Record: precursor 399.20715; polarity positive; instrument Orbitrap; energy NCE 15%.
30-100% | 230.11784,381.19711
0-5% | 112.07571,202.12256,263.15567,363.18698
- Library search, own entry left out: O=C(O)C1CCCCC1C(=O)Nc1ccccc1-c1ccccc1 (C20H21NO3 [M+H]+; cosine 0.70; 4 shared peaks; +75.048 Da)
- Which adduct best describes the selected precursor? [M+H]+
- Formula: C23H27FN2O3
- Major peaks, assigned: 381.19711 C23H26FN2O2+; 230.11784 C14H16NO2+; 112.07571 C6H10NO+
- What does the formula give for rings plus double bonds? 11
- Putative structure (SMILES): CC(O)(CNC(=O)C1CCCN(C(=O)Cc2ccccc2)C1)c1ccc(F)cc1
